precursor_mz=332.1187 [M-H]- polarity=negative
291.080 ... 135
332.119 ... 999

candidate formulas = C15H19N5O2S (+0.1 ppm), C12H23ClF3N3S (+1.9 ppm), C12H17F2N5O4 (+3.3 ppm), C10H23NO11 (-3.4 ppm); 30 CHNOPSFCl formulas within 5 ppm
formula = C15H19N5O2S
smiles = [nH]1nc(NCC=C)nc1-c1cccc(S(=O)(=O)N2CCCC2)c1
instrument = Orbitrap ID-X
collision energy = 20% (normalized)
